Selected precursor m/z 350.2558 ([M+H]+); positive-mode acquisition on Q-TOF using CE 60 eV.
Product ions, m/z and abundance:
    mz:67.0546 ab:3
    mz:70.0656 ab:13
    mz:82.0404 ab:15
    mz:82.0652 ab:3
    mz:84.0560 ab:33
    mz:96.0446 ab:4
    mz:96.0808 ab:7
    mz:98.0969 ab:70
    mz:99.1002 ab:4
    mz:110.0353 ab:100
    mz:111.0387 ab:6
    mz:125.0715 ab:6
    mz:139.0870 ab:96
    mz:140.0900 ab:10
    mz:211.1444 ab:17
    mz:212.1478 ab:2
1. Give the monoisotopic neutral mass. 349.2478
2. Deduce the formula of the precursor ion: C18H32N5O2+
3. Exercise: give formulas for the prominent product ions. 139.0870 C7H11N2O+, 110.0353 C4H4N3O+, 98.0969 C6H12N+
4. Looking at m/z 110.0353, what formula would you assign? C4H4N3O+
5. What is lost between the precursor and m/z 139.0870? C11H21N3O
6. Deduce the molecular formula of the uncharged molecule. C18H31N5O2
7. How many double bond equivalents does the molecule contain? 6
8. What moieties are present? tertiary amine; urea; piperidine; pyrazole
9. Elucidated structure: CC(C)(C)n1nccc1NC(=O)NC1CCN(CC2CCOC2)CC1
